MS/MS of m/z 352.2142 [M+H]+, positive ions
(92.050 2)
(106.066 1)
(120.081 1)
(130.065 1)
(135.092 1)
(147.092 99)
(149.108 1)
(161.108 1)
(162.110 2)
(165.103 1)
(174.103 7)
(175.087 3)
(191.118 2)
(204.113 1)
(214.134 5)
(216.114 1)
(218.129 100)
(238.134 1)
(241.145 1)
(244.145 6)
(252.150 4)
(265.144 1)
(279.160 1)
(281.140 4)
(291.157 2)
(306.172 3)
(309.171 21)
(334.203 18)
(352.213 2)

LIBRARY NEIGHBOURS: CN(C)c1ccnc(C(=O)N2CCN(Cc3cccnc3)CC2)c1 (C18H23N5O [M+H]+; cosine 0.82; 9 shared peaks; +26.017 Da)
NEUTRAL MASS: 351.2059
FORMULA: C20H25N5O
FRAGMENTS: 334.203 C20H24N5+; 309.171 C18H21N4O+; 281.140 C16H17N4O+; 244.145 C14H18N3O+; 218.129 C12H16N3O+; 214.134 C13H16N3+; 174.103 C10H12N3+; 147.092 C9H11N2+
NEUTRAL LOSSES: H2O (water) to 334.203, C4H9N (pyrrolidine) to 281.140
SMILES: O=C(c1cc(N2CCCC2)ccn1)N1CCN(Cc2ccncc2)CC1
INSTRUMENT: Bruker timsTOF Pro 2
COLLISION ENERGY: 40 eV
CCS: 194.8
